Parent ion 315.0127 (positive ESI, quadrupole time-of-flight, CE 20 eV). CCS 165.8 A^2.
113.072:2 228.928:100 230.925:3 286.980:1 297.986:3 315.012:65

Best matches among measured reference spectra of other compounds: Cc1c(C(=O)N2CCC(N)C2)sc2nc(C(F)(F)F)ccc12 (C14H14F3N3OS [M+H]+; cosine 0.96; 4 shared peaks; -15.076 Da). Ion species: [M+H]+. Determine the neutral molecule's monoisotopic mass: 314.0047. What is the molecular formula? C13H12Cl2N2OS. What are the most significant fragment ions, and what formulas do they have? 228.928 C9H3Cl2OS+. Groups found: amide; primary amine; benzene ring; pyrrolidine; thiophene; aryl chloride. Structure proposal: NC1CCN(C(=O)c2sc3cc(Cl)ccc3c2Cl)C1. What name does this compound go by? 1-(3,6-dichloro-1-benzothiophene-2-carbonyl)pyrrolidin-3-amine.
